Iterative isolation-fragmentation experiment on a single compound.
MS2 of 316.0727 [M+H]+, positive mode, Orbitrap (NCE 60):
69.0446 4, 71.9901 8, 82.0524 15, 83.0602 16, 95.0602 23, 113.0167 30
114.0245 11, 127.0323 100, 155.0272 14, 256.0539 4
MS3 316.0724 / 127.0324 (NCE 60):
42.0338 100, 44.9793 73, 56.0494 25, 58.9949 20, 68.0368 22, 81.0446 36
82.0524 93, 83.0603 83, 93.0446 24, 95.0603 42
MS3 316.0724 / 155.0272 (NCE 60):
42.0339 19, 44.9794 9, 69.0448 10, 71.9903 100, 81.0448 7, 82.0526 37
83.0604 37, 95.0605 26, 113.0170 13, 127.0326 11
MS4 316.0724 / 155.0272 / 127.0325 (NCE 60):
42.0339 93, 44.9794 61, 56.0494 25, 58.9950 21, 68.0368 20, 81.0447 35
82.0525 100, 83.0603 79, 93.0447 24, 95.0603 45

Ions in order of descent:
C13H13F3N3OS+, minus C8H6F3NO gives C5H7N2S+
C13H13F3N3OS+, minus C7H6F3N gives C6H7N2OS+, minus CO gives C5H7N2S+
1. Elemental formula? C13H12F3N3OS
2. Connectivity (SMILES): Cn1ccnc1SCC(=O)Nc1ccccc1C(F)(F)F
